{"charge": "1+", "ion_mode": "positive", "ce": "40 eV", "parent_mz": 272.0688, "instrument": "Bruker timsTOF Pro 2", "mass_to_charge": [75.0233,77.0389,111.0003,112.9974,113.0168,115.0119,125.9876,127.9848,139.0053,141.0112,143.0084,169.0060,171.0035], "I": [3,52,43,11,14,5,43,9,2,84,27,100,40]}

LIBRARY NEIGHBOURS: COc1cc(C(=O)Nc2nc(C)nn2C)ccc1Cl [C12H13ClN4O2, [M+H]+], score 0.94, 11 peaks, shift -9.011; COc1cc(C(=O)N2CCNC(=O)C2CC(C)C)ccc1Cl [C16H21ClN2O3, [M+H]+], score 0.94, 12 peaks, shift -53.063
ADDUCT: [M+H]+
CANDIDATE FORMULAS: C12H14ClNO4 (+1.4 ppm), C9H15ClFNO5 (-2.8 ppm), C10H10FN3O5 (+4.0 ppm), C7H14FN3O5S (-8.5 ppm); 30 CHNOPSFCl formulas within 10 ppm
FORMULA: C12H14ClNO4
PRECURSOR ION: C12H15ClNO4+
DIAGNOSTIC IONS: 77.0389 = phenyl
NAME: 2-[1-(4-chloro-3-methoxyphenyl)-N-ethylformamido]acetic acid
SMILES: c1(OC)cc(C(=O)N(CC)CC(=O)O)ccc1Cl
